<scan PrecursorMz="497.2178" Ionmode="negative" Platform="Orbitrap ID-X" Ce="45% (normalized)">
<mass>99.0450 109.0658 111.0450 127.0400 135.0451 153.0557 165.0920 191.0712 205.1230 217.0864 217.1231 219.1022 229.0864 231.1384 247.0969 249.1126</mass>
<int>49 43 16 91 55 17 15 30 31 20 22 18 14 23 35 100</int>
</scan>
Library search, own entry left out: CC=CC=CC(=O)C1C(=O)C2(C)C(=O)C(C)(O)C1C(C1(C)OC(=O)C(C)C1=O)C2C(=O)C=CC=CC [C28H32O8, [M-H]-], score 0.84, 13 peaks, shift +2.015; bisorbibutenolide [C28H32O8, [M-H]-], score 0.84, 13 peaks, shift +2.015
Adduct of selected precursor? [M-H]-
Which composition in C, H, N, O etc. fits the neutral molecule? C28H34O8
Formula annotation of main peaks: 249.1126 C14H17O4-; 135.0451 C8H7O2-; 127.0400 C6H7O3-
